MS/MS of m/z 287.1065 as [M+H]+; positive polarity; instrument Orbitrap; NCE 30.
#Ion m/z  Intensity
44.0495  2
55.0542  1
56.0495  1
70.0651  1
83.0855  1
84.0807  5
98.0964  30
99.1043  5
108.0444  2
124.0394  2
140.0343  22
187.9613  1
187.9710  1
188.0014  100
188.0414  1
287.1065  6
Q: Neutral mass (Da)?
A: 286.0987
Q: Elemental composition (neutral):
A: C12H18N2O4S
Q: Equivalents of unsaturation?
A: 5
Q: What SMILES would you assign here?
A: CC1CCCN(S(=O)(=O)c2cc(C(=O)O)n(C)c2)C1
Q: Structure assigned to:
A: 1-METHYL-4-[(3-METHYLPIPERIDIN-1-YL)SULFONYL]-1H-PYRROLE-2-CARBOXYLIC ACID
